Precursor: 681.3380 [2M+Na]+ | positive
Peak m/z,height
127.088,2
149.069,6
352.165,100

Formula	C18H23N3O3
Smiles	CCCn1c(C(=O)OCC2CCCN2C(N)=O)cc2ccccc21
Instrument	Bruker timsTOF Pro 2
Collision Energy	stepped 20/40/60 eV
Ccs	253.5
